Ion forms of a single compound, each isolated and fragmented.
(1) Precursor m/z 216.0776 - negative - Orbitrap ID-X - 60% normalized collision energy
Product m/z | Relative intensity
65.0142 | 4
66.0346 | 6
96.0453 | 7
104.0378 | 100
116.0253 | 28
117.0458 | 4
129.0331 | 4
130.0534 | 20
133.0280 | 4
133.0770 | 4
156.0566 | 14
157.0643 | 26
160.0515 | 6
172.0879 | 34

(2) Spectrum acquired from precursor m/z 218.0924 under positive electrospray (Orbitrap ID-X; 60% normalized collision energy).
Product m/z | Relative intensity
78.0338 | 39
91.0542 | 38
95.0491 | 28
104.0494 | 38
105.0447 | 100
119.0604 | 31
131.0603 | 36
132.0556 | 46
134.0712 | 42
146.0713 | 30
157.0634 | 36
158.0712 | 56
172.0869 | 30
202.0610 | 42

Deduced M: 217.0849 from 216.0776 as [M-H]-; 217.0851 from 218.0924 as [M+H]+.
{"formula": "C11H11N3O2", "fragments": "from the [M+H]+ precursor, 202.0610 C10H8N3O2+; 158.0712 C9H8N3+; 157.0634 C9H7N3+; 134.0712 C7H8N3+; 132.0556 C7H6N3+", "smiles": "Cn1ncc2c(C(=O)O)cc(C3CC3)nc21"}
